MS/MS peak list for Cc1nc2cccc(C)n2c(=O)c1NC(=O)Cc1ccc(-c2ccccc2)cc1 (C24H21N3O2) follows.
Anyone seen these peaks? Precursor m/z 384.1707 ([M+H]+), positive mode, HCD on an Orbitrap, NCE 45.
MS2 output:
110.060 -> I=6; 133.076 -> I=4; 145.076 -> I=17; 146.083 -> I=6; 147.091 -> I=100; 150.091 -> I=6; 162.102 -> I=4; 167.085 -> I=75; 186.102 -> I=14; 190.097 -> I=59; 192.080 -> I=8; 340.181 -> I=9; 366.159 -> I=11; 384.170 -> I=29
